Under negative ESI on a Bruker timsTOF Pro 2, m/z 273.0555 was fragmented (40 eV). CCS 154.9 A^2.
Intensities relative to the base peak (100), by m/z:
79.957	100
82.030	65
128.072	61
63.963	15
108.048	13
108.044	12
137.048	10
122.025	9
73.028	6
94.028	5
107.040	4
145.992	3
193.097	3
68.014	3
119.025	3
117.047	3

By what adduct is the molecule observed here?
[M-H]-
Suggest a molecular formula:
C10H14N2O5S
Compound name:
2-[N-cyclopropyl(1,2-oxazol-3-yl)methanesulfonamido]propanoic acid
SMILES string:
CC(C(=O)O)N(C1CC1)S(=O)(=O)Cc1ccon1
